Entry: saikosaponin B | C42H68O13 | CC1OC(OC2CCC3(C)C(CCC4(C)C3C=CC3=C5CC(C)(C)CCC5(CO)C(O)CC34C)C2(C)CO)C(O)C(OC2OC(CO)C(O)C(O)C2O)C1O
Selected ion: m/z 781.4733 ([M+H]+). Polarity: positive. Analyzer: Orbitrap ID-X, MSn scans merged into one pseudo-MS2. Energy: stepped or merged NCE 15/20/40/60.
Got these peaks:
mz:69.0698 ab:0.05 = C5H9+
mz:75.0437 ab:0.06 = C3H7O2+
mz:81.0698 ab:0.09 = C6H9+
mz:85.0283 ab:0.09 = C4H5O2+
mz:93.0698 ab:0.07 = C7H9+
mz:95.0855 ab:0.11 = C7H11+
mz:105.0699 ab:0.10 = C8H9+
mz:107.0855 ab:0.08 = C8H11+
mz:109.1012 ab:0.06 = C8H13+
mz:119.0856 ab:0.09 = C9H11+
mz:121.1012 ab:0.05 = C9H13+
mz:133.1012 ab:0.06 = C10H13+
mz:145.1013 ab:0.07 = C11H13+
mz:159.1170 ab:0.05 = C12H15+
mz:161.1327 ab:0.05 = C12H17+
mz:187.1482 ab:0.06 = C14H19+
mz:407.3308 ab:0.11 = C29H43O+
mz:419.3307 ab:0.09 = C30H43O+
mz:437.3407 ab:0.32 = C30H45O2+
mz:455.3515 ab:1.00 = C30H47O3+
